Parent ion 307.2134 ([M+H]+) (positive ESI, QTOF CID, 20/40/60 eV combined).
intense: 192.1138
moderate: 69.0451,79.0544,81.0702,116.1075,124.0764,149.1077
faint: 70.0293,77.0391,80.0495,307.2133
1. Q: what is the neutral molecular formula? C16H26N4O2
2. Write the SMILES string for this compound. CCC1COCCN1C(=O)NC1CCCCC1n1cccn1
